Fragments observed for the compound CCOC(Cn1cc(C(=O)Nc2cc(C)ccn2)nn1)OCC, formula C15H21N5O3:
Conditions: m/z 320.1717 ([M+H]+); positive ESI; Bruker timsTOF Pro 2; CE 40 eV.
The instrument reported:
72.081 23
92.050 60 C6H6N+
100.076 100
119.061 43 C7H7N2+
133.076 26
135.056 28 C7H7N2O+
149.071 29
188.082 24
Ion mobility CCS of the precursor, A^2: 181.2
